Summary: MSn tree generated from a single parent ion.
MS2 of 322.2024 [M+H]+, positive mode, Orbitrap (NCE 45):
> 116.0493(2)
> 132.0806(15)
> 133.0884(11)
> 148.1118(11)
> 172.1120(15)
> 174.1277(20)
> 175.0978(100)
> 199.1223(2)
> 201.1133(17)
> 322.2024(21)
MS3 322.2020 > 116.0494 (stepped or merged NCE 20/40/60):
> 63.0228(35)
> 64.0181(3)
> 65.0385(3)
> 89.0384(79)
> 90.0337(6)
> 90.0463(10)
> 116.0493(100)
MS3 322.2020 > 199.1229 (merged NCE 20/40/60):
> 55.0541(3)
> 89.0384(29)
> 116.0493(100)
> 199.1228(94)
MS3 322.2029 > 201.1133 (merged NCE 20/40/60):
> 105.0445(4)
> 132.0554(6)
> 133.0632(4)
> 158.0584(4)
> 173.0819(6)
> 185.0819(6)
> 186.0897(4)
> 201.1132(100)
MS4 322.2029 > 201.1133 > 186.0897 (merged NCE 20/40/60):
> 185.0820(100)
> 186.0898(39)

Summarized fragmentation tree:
C19H24N5+ -(C11H18N4)-> C8H6N+
C19H24N5+ -(C8H11N)-> C11H13N4+ -(CH3)-> C10H10N4+
So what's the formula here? C19H23N5
Elucidated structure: Cc1cccc(N2CCN(c3nc4cccnc4n3C)CC2)c1C
